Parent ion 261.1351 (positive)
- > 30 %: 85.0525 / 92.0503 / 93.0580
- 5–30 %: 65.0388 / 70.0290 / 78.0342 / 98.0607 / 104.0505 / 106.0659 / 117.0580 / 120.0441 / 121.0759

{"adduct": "[M+H]+", "candidate_formulas": "C13H16N4O2 (+1.9 ppm), C13H24OS2 (+3.7 ppm), C10H20ClF3N2 (+4.3 ppm), C11H21N2O3P (-4.4 ppm), C12H21ClN2O2 (-5.1 ppm); 11 CHNOPSFCl formulas within 10 ppm", "formula": "C13H16N4O2", "smiles": "Cc1noc(C2COCCN2Cc2ccccn2)n1", "instrument": "Bruker timsTOF Pro 2", "collision_energy": "60 eV", "ccs": "155.3"}
